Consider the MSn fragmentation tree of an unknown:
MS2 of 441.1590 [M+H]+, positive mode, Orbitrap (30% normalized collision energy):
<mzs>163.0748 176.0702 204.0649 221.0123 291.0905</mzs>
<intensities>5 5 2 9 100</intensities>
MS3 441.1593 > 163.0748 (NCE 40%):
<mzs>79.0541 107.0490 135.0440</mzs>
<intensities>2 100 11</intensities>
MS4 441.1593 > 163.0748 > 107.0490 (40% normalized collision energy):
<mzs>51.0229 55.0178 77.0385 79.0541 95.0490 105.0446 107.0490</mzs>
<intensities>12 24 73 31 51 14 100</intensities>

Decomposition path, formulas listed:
C22H25N4O4S+ -(C12H14N4O2S)-> C10H11O2+ -(C3H4O)-> C7H7O+
1. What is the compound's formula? C22H24N4O4S
2. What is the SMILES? CCOc1ccc(C(=O)Cn2nc3n(CCC(C)C)c(=O)c4sccc4n3c2=O)cc1
